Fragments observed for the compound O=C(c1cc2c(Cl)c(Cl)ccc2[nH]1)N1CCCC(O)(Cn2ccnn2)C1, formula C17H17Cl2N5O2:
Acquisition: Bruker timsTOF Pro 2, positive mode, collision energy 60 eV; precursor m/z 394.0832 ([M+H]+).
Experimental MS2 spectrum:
strong (>30%): 96.081 156.962 183.973 211.967
medium (5-30%): 85.066 81.060
weak (<5%): 114.090 80.051
Ion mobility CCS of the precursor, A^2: 192.2
